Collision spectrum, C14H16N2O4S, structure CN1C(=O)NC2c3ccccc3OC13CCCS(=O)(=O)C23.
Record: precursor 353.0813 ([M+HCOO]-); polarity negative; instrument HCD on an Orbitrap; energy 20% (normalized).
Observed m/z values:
44.9980(100)
200.1087(5) (C13H14NO-)
243.1144(2) (C14H15N2O2-)
264.0710(13) (C13H14NO3S-)
307.0772(13) (C14H15N2O4S-)
